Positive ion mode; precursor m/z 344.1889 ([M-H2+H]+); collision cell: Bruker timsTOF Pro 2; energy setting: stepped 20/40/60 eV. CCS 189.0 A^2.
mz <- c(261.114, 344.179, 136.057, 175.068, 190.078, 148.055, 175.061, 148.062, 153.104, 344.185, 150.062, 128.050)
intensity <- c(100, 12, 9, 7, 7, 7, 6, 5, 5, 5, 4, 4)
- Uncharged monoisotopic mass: 345.1965
- Write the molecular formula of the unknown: C18H24FN5O
- Which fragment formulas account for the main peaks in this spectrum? 261.114 C13H14FN4O+; 190.078 C10H9FN3+; 175.068 C10H8FN2+; 175.061 C8H7N4O+
- Predicted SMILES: Cc1c(NC(=O)NCCN2CCC(C)C2)cnn1-c1ccc(F)cc1
- Annotated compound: 1-[1-(4-fluorophenyl)-5-methyl-1H-pyrazol-4-yl]-3-[2-(3-methylpyrrolidin-1-yl)ethyl]urea
